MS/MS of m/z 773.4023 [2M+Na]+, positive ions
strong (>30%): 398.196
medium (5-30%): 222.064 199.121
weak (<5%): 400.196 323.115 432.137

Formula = C22H25N5O
Fragments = 398.196 C22H25N5NaO+, 222.064 C11H9N3NaO+, 199.121 C11H16N2Na+
Groups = aniline nitrogen; urea; benzene ring; piperidine; pyrazole
Smiles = O=C(Nc1ccn(Cc2ccccc2)n1)N1CCCC(Nc2ccccc2)C1
Name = N-(1-benzyl-1H-pyrazol-3-yl)-3-(phenylamino)piperidine-1-carboxamide
Instrument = Bruker timsTOF Pro 2
Collision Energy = 40 eV
Ccs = 270.9
